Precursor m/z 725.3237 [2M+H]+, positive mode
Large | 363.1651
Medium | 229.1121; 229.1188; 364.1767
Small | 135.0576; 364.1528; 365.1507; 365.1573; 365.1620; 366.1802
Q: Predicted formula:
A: C18H23FN4OS
Q: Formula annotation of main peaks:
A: 363.1651 C18H24FN4OS+
Q: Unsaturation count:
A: 9
Q: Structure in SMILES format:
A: Cc1cnccc1NC(=O)N(C)CC1CC(F)CN1Cc1cccs1
Q: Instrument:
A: Bruker timsTOF Pro 2
Q: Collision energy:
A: 20 eV
